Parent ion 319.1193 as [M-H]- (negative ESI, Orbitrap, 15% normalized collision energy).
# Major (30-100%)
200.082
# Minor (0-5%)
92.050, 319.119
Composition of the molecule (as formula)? C18H16N4O2
What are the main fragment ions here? 200.082 C11H10N3O-, 92.050 C6H6N-
SMILES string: Cn1nc(-c2cccc(NC(=O)Nc3ccccc3)c2)ccc1=O
